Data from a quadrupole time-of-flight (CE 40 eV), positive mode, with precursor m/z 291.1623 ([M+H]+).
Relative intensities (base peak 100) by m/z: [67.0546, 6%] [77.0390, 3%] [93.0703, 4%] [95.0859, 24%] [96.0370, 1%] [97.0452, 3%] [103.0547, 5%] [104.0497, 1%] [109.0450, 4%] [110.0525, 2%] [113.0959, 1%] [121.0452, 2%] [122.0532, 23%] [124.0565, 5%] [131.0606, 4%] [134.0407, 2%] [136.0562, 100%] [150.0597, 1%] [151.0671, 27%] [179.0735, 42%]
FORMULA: C15H19FN4O
SMILES: Cc1cc(-c2nnn(CC3(O)CCCCC3)n2)ccc1F
